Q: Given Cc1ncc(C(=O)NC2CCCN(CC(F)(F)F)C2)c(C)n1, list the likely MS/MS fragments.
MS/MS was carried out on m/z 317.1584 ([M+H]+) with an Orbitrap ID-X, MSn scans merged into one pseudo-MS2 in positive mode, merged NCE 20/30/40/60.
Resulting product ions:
S (over 30%): [135.0552 [C7H7N2O+]	166.0838 [C7H11F3N+]	317.1581 [C14H20F3N4O+]]
M (5 to 30%): [42.0338 [C2H4N+]	53.0021 [C3HO+]	55.0541 [C4H7+]	66.0337 [C4H4N+]	80.0494 [C5H6N+]	94.0286	96.0443 [C5H6NO+]	107.0603 [C6H7N2+]	110.0211 [C3H3F3N+]	137.0709 [C7H9N2O+]	138.0525 [C5H7F3N+]	209.0744]
